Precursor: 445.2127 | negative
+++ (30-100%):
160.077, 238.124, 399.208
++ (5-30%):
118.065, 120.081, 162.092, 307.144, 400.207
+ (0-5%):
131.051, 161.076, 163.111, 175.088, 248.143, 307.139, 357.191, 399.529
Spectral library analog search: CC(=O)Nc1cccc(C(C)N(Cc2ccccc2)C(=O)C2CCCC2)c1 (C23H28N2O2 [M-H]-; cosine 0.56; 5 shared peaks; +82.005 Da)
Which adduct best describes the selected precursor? [M+HCOO]-
Which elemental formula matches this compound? C26H28N2O2
Which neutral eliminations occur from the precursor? CH2O2 (formic acid from the adduct) to 399.208
Inferred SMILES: c1(NC(C)=O)cccc(C(C)N(Cc2ccccc2)C(=O)CCc2ccccc2)c1
Instrument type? Bruker timsTOF Pro 2
CE: 40 eV
CCS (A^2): 209.7
